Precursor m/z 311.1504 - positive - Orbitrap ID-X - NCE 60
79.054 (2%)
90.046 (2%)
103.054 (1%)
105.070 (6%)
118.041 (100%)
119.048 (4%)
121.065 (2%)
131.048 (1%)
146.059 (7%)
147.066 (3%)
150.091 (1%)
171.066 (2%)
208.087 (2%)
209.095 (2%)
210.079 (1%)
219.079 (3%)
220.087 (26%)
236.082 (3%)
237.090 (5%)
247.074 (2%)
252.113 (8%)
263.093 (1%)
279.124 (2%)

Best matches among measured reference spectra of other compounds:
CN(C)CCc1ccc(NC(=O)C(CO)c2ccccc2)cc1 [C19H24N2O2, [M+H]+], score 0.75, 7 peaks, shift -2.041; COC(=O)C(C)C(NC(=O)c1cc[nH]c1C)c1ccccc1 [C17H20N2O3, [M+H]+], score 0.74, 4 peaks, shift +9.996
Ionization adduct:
[M+H]+
Determine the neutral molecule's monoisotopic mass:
310.1430
What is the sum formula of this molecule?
C17H18N4O2
What's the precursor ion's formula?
C17H19N4O2+
What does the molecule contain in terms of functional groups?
methoxy; benzene ring; pyridine; pyrimidine
Suggested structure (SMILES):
COc1ccccc1C(CNc1ncnc2cnccc12)OC
Which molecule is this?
N-[2-Methoxy-2-(2-methoxyphenyl)ethyl]pyrido[3,4-d]pyrimidin-4-amine
